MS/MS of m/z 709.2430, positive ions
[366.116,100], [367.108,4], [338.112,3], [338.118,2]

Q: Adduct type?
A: [2M+Na]+
Q: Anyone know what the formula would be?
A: C14H16F3N5O2
Q: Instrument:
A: Bruker timsTOF Pro 2
Q: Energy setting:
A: 20 eV
Q: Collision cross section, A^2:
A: 264.0
